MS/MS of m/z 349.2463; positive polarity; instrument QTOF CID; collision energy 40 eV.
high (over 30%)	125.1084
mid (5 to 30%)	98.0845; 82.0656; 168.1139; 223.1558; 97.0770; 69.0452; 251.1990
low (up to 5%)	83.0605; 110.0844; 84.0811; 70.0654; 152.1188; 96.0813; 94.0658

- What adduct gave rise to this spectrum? [M+H]+
- Neutral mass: 348.2386
- What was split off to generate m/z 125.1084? C9H16N6O
- Suggest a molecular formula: C16H28N8O
- What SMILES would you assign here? c1(CC)noc(C(C)N2CCN(Cc3nnnn3CCCC)CC2)n1
